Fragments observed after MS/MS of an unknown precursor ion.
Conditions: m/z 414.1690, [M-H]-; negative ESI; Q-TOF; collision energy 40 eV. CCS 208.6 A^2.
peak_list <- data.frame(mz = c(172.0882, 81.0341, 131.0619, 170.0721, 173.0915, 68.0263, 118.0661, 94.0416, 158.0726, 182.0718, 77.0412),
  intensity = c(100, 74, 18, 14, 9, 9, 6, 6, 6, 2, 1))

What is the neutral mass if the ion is [M-H]-? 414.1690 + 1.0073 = 415.1763 Da.
Formula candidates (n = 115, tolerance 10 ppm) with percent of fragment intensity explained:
C17H24F3N7S -0.8 ppm, 100%
C19H22FN7O3 -1.3 ppm, 100%
C22H21N7O2 +1.5 ppm, 100%
C20H26N5O3P -2.5 ppm, 100%
C19H25ClF3N5 +2.9 ppm, 100%
Coverage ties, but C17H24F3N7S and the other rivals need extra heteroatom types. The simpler C22H21N7O2 is right (+1.5 ppm; RDBE 16).
Reading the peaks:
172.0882 C10H10N3-, loss of C12H10N4O2
170.0721 C10H8N3-, loss of C12H12N4O2
158.0726 C9H8N3-, loss of C13H12N4O2
131.0619 C8H7N2-, loss of C14H13N5O2
118.0661 C8H8N-, loss of C14H12N6O2
94.0416 C4H4N3-, loss of C18H16N4O2
68.0263 C2H2N3-, loss of C20H18N4O2
Portions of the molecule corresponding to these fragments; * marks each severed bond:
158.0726 *c1ccc(Cn2cncn2)cc1
118.0661 *Cc1ccc(CN*)cc1
94.0416 *Cn1nccc1N*
68.0263 *n1cncn1
Identified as n1(Cc2ccccc2)nccc1NC(=O)C(=O)NCc1ccc(Cn2cncn2)cc1 (molecular formula C22H21N7O2).
